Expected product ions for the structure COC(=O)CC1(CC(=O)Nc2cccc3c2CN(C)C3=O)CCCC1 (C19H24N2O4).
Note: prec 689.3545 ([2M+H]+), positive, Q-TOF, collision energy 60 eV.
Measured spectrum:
masses = np.array([345.181, 313.155, 163.087, 183.102, 123.082])
heights = np.array([100, 50, 25, 15, 6])
ann = ["C19H25N2O4+", "C18H21N2O3+", "C9H11N2O+", "C10H15O3+", "C8H11O+"]
Ion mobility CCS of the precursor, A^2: 288.8
